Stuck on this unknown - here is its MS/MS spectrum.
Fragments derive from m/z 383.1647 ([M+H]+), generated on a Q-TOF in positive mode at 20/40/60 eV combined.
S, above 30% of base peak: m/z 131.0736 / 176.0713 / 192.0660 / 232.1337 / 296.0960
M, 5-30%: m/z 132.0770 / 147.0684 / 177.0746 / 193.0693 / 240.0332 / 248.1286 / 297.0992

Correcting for [M+H]+, the parent compound comes out at 383.1647 - 1.0073 = 382.1574 Da.
Entry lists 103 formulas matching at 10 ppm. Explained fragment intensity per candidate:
C11H23F5N6OS 0.0 ppm, 97%
C19H22N6OS -0.4 ppm, 98%
C16H20F2N6O3 +2.4 ppm, 98%
C18H26N2O5S +3.1 ppm, 98%
Fragment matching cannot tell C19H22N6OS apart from C18H26N2O5S; the correct formula is C18H26N2O5S (+3.1 ppm, RDBE 7).
Interpretation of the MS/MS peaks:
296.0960 C14H18NO4S+, loss of morpholine (C4H9NO)
240.0332 C10H10NO4S+, loss of C8H17NO
232.1337 C14H18NO2+, loss of C4H9NO3S
176.0713 C10H10NO2+, loss of C8H17NO3S
147.0684 C9H9NO+, loss of C9H18NO4S
131.0736 C9H9N+, loss of C9H18NO5S
Q: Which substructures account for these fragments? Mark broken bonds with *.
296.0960 *S(=O)(=O)c1ccc2c(c1)CCN2CC(=O)OC(C)(C)C
240.0332 *OC(=O)CN1CCc2cc(S(*)(=O)=O)ccc21
232.1337 *c1ccc2c(c1)CCN2CC(=O)OC(C)(C)C
176.0713 *OC(=O)CN1CCc2cc(*)ccc21
Spectrum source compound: CC(C)(C)OC(=O)CN1CCc2cc(S(=O)(=O)N3CCOCC3)ccc21, C18H26N2O5S.
